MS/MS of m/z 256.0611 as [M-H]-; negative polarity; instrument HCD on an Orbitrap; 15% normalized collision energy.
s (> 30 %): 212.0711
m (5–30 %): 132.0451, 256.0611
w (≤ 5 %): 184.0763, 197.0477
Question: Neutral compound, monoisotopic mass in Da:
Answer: 257.0688
Question: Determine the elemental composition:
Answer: C14H11NO4
Question: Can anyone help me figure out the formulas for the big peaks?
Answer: 212.0711 C13H10NO2-, 197.0477 C12H7NO2-, 132.0451 C8H6NO-
Question: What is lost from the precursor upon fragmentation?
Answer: CO2 (carbon dioxide) to 212.0711
Question: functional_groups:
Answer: carboxylic acid; lactam; benzene ring; furan
Question: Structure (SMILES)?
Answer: O=C(O)c1occc1CN1C(=O)Cc2ccccc21
